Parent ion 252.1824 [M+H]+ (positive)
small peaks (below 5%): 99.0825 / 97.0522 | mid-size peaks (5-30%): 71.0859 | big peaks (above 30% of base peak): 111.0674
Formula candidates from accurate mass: C12H21N5O (+2.0 ppm), C11H26ClN3O (-5.2 ppm), C11H25NO5 (+7.4 ppm); 5 CHNOPSFCl formulas within 10 ppm
Assigned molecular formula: C12H21N5O
Which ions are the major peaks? 111.0674 C4H7N4+; 97.0522 C3H5N4+; 71.0859 C5H11+
Which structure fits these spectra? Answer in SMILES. CCC(C)(C)C(=O)NC(C)c1nnnn1C1CC1
What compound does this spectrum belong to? N-[1-(1-cyclopropyl-1H-1,2,3,4-tetrazol-5-yl)ethyl]-2,2-dimethylbutanamide
Instrument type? Bruker timsTOF Pro 2
Collision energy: 40 eV
